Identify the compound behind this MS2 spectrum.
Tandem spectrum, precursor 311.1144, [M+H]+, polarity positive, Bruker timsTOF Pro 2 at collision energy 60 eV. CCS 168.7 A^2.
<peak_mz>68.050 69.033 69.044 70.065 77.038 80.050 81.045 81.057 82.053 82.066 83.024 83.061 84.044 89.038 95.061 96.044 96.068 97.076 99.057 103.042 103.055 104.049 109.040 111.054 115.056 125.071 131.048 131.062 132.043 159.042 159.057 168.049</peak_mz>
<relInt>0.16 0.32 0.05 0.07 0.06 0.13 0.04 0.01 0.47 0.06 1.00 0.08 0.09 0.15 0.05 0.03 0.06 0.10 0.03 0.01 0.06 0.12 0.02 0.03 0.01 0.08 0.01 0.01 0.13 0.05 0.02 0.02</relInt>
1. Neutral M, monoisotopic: 310.1066
2. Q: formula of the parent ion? C16H15N4O3+
3. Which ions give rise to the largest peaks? 125.071 C6H9N2O+, 97.076 C5H9N2+, 89.038 C7H5+, 83.024 C3H3N2O+, 82.053 C4H6N2+
4. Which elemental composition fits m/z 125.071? C6H9N2O+
5. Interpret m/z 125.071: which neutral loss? C10H6N2O2
6. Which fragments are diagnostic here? 77.038 = phenyl
7. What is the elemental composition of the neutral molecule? C16H14N4O3
8. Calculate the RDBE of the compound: 12
9. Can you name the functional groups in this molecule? benzene ring, furan
10. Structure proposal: Cc1noc(CCCc2nc(-c3cc4ccccc4o3)no2)n1
